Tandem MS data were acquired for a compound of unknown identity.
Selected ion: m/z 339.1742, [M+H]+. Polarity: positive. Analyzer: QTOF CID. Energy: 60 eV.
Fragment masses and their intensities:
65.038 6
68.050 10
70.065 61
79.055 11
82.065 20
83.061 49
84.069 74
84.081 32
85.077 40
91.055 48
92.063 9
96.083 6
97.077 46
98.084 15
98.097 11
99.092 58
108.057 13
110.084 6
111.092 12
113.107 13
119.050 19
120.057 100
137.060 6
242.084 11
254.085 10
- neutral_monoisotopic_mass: 338.1664
- Note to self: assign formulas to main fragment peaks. 120.057 C8H8O+, 99.092 C5H11N2+, 97.077 C5H9N2+, 91.055 C7H7+, 85.077 C4H9N2+, 84.069 C4H8N2+, 83.061 C4H7N2+, 70.065 C4H8N+
- Composition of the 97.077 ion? C5H9N2+
- What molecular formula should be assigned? C17H26N2O3S
- SMILES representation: CS(=O)(=O)c1cccc(OCCN2CCN(C3CCC3)CC2)c1
- Name: 1-cyclobutyl-4-[2-(3-methanesulfonylphenoxy)ethyl]piperazine
